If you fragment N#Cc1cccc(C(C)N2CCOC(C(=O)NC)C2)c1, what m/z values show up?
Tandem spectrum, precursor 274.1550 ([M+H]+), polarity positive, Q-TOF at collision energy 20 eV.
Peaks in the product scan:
30-100%: m/z 145.098 130.065
5-30%: m/z 86.061
0-5%: m/z 274.156 114.055 116.071 103.055
